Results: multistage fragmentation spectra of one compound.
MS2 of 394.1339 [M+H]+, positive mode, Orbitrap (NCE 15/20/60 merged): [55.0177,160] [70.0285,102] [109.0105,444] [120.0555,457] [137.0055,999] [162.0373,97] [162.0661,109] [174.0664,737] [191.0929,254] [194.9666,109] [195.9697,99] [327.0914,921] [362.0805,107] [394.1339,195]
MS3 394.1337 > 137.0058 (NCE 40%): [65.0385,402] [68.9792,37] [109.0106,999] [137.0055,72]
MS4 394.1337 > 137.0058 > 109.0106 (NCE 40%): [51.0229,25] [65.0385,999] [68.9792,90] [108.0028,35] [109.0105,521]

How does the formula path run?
C20H20N5O2S+ -(C13H15N5O)-> C7H5OS+ -(CO)-> C6H5S+
- What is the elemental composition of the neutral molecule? C20H19N5O2S
- Which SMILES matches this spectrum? O=C(CC(c1ccsc1)n1cccc1)NCCc1nc(-c2ccccn2)no1
